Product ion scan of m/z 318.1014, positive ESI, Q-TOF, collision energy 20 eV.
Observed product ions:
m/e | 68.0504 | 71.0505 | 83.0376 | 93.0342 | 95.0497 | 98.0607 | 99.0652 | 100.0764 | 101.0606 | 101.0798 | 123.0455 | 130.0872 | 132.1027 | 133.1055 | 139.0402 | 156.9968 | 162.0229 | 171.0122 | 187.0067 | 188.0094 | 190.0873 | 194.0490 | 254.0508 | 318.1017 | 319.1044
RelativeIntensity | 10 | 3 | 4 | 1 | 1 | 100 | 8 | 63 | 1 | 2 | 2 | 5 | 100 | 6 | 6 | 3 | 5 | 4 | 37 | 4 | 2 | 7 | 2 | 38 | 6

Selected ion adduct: [M+H]+. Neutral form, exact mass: 317.0933. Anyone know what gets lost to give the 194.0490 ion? C7H8O2. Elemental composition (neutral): C13H19NO6S. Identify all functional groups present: phenol; methoxy; sulfonamide; benzene ring; pyrrolidine. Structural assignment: COc1cccc(O)c1S(=O)(=O)N1CC(OC)C(OC)C1.
